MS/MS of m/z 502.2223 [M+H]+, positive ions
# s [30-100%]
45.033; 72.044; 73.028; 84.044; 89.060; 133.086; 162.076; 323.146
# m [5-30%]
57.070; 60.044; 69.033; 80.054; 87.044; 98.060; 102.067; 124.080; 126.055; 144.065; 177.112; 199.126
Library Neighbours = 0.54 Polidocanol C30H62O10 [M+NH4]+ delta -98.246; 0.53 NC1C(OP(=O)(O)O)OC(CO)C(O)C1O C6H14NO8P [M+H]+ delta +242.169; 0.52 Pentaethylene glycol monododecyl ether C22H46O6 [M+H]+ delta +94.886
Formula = C18H35N3O13
Smiles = C1(O)OC(CO)C(OC2OC(CO)C(OC3OC(CO)C(O)C(O)C3N)C(O)C2N)C(O)C1N
Name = D-Glucosaminide
Reported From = Mycosphaerella pinodes
Instrument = Orbitrap ID-X, MSn scans merged into one pseudo-MS2
Collision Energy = merged NCE 15/20/40/60
